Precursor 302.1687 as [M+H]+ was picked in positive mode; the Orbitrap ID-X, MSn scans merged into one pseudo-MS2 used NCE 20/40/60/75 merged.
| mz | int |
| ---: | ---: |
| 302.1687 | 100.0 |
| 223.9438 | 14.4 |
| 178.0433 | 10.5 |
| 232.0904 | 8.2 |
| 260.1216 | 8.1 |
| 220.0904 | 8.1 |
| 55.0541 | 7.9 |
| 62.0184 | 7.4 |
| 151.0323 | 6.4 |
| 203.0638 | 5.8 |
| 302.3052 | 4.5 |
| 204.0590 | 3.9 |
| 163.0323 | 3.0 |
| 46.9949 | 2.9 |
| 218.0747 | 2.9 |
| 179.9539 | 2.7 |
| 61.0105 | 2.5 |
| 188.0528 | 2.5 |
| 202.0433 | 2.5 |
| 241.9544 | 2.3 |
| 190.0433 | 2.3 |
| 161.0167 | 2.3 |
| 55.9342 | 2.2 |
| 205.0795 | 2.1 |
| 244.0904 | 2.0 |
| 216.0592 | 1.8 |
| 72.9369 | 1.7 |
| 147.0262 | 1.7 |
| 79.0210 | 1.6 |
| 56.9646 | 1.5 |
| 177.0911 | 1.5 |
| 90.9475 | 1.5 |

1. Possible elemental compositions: C11H22F3N3O3 (+0.3 ppm), C17H23N3S (+0.5 ppm), C16H25ClFNO (+1.8 ppm), C7H21F2N9S (+1.8 ppm); 11 CHNOPSFCl formulas within 5 ppm
2. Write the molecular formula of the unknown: C17H23N3S
3. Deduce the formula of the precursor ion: C17H24N3S+
4. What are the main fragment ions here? 260.1216 C14H18N3S+; 232.0904 C12H14N3S+; 220.0904 C11H14N3S+; 204.0590 C10H10N3S+; 203.0638 C11H11N2S+; 178.0433 C8H8N3S+; 55.0541 C4H7+
5. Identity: 4-(1-azepanyl)-7-methyl-5,6,7,8-tetrahydro[1]benzothieno[2,3-d]pyrimidine
6. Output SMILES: CC1CCc2c(sc3ncnc(N4CCCCCC4)c23)C1
